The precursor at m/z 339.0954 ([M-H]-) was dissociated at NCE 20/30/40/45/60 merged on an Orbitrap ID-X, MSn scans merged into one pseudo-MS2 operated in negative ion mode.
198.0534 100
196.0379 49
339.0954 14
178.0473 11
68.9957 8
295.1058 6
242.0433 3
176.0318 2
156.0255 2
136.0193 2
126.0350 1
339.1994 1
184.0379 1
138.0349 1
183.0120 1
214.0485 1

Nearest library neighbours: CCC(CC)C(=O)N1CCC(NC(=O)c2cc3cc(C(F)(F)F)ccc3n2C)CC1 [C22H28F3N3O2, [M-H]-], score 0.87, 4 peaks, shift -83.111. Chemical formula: C16H15F3N2O3. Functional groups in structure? carboxylic acid, amide, benzene ring, indole, pyrrolidine, trifluoromethyl. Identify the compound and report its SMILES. Cn1c(C(=O)N2CCC(C(=O)O)C2)cc2cc(C(F)(F)F)ccc21.
